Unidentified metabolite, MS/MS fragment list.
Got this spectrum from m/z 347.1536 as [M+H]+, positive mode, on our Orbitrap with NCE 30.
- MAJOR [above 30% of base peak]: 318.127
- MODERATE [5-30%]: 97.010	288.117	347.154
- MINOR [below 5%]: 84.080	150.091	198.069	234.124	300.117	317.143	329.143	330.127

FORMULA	C17H22N4O2S
SMILES	O=C(CN1CCc2[nH]cnc2C12CCOCC2)NCc1cccs1
